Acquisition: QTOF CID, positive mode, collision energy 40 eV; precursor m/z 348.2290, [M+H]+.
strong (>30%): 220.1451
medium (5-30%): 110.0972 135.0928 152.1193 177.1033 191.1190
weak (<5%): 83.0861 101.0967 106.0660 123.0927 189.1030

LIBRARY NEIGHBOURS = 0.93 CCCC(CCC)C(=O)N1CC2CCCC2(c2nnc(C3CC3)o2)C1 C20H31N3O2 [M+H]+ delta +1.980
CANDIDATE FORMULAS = C17H34NO4P (-2.4 ppm), C19H29N3O3 (+2.4 ppm), C14H30ClN7O (+4.9 ppm), C24H29NO (-9.2 ppm), C17H28F3N3O (+9.4 ppm); 19 CHNOPSFCl formulas within 10 ppm
FORMULA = C19H29N3O3
FRAGMENTS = 220.1451 C12H18N3O+; 191.1190 C11H15N2O+; 177.1033 C10H13N2O+; 152.1193 C8H14N3+; 110.0972 C7H12N+
SMILES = CCC(CC)(CO)C(=O)N1CC2CCCC2(c2nnc(C3CC3)o2)C1
